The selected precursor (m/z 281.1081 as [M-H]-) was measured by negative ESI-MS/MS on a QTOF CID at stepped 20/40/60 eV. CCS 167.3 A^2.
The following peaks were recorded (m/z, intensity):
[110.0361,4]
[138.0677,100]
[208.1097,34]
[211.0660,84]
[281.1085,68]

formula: C12H18N4O2S
rdbe: 6
smiles: CCCC(=O)N1CCCC1C(=O)Nc1nc(C)ns1
